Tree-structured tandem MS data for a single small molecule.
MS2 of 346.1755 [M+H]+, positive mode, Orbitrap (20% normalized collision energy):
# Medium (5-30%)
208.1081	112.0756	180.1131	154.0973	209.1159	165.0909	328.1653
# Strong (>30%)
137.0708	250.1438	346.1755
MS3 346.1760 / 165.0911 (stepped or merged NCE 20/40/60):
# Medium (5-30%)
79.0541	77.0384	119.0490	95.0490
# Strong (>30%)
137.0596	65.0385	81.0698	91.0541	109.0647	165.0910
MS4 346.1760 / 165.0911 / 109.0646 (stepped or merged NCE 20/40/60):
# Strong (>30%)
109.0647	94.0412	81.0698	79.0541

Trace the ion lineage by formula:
C18H24N3O4+, minus C8H11N3O2 gives C10H13O2+, minus C3H4O gives C7H9O+
Question: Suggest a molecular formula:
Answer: C18H23N3O4
Question: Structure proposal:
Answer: CCOc1ccc(OC(C)C(=O)NCCCn2ncccc2=O)cc1
